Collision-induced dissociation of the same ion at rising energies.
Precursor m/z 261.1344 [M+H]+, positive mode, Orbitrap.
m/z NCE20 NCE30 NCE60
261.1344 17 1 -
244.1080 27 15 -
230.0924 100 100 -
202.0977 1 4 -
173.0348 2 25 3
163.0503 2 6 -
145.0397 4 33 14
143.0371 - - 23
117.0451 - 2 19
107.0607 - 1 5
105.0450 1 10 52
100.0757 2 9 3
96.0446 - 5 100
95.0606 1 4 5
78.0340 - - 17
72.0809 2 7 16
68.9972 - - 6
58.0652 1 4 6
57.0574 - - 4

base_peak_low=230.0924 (C12H12N3O2+); base_peak_high=96.0446 (C5H6NO+)
FORMULA	C13H16N4O2
SMILES	CNC(C)CNC(=O)c1cc(-c2ccccn2)no1
